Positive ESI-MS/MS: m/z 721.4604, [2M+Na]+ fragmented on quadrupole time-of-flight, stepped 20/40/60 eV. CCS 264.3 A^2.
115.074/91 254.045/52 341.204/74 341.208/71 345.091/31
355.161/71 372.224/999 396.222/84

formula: C19H31N3O3
fragments: 115.074 C6H11O2+
rdbe: 6
smiles: CC(OCC1CCCO1)C(=O)N1CCCC(n2ccnc2C(C)C)C1
